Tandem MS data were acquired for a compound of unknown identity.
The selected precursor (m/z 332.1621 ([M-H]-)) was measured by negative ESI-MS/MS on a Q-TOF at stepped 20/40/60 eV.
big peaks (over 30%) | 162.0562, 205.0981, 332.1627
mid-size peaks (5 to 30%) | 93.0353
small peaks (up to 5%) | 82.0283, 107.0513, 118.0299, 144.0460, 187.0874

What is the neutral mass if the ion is [M-H]-? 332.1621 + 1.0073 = 333.1694 Da.
Formula: C17H23N3O4, +1.6 ppm, RDBE 8 (one of 31 candidates at 10 ppm).
Reading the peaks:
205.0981 C11H13N2O2-, loss of C6H9NO2
162.0562 C9H8NO2-, loss of C8H14N2O2
93.0353 C6H5O-, loss of C11H17N3O3
Q: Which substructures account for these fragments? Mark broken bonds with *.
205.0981 *N1CCN(C(=O)c2ccccc2O)CC1
93.0353 *c1ccccc1O
Best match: O=C(CN1CCOCC1)N1CCN(C(=O)c2ccccc2O)CC1 [C17H23N3O4]
